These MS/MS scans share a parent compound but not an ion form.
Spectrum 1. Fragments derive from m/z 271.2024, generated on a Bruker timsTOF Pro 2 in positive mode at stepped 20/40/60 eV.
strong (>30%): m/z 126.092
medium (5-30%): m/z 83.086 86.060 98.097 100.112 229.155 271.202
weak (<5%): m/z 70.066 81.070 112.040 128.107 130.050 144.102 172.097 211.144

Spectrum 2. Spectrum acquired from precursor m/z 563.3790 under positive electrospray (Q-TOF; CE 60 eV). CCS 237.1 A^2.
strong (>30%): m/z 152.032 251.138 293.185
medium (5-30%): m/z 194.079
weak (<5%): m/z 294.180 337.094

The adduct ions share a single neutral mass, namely 270.1951 from 271.2024 as [M+H]+; 270.1949 from 563.3790 as [2M+Na]+.
Top-ranked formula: C14H26N2O3
What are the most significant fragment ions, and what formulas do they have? from the [M+H]+ precursor, 229.155 C11H21N2O3+, 126.092 C7H12NO+, 100.112 C6H14N+, 98.097 C6H12N+, 83.086 C6H11+
Propose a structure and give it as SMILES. CC(C)OC(=O)CCCNC(=O)N1CCCCCC1
